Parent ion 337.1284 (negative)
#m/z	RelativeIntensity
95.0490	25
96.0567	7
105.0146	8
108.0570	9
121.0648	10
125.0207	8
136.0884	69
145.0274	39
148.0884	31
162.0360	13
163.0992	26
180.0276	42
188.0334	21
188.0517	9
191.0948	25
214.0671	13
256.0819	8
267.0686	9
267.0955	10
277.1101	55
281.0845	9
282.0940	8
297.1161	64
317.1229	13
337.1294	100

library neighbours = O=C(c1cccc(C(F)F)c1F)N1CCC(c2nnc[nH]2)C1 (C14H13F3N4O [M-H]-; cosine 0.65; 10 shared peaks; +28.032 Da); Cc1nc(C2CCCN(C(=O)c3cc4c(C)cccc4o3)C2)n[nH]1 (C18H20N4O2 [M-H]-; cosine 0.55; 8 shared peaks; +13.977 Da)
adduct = [M-H]-
formula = C16H17F3N4O
rdbe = 9
smiles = Cc1nc(C2CCCN(C(=O)c3ccc(F)c(C(F)F)c3)C2)n[nH]1
instrument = Bruker timsTOF Pro 2
collision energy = 40 eV
ccs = 173.0
